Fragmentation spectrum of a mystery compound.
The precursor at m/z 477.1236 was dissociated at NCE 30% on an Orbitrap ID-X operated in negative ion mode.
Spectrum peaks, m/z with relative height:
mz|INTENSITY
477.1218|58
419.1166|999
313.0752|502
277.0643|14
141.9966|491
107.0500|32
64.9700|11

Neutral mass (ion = [M-H]-): 477.1236 + 1.0073 = 478.1309 Da.
5 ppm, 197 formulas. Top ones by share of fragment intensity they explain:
C22H24F2N4O2S2 0.0 ppm, 100%
C16H23F5N4O5S -0.1 ppm, 100%
C24H22N4O5S -0.4 ppm, 100%
C12H22F4N10O2S2 +0.8 ppm, 100%
C16H26N6O7S2 +0.9 ppm, 100%
Explained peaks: C24H22N4O5S ties C16H26N6O7S2. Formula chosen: C24H22N4O5S (-0.4 ppm, RDBE 16).
Annotated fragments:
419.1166 C22H19N4O3S-, loss of C2H2O2
313.0752 C15H13N4O2S-, loss of C9H8O3
141.9966 C5H4NO2S-, loss of C19H17N3O3
107.0500 C7H7O-, loss of C17H14N4O4S
Assign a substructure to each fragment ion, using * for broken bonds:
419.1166 *Oc1cccc(CN(Cc2ccc(-n3cccn3)cc2)S(=O)(=O)c2cccnc2)c1
313.0752 *N(Cc1ccc(-n2cccn2)cc1)S(=O)(=O)c1cccnc1
141.9966 *S(=O)(=O)c1cccnc1
Identity: Taprenepag, C24H22N4O5S, structure O=C(O)COc1cccc(CN(Cc2ccc(-n3cccn3)cc2)S(=O)(=O)c2cccnc2)c1.
Structural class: Azoles / Pyrazoles
